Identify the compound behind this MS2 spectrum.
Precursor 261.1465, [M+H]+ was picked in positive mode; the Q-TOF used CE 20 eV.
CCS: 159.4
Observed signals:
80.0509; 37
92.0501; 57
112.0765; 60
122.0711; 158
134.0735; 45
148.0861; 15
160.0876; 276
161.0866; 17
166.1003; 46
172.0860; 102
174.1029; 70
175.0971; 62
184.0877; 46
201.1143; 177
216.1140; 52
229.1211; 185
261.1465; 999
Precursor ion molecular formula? C12H17N6O+
What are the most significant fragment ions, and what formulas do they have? 229.1211 C11H13N6+; 160.0876 C9H10N3+; 122.0711 C6H8N3+
State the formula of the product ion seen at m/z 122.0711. C6H8N3+
Formula: C12H16N6O
Substructure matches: methoxy, aniline nitrogen, pyrrolidine, pyrimidine
Proposed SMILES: O(C)C1CN(c2nccc(C)n2)CC1c1c[nH]nn1
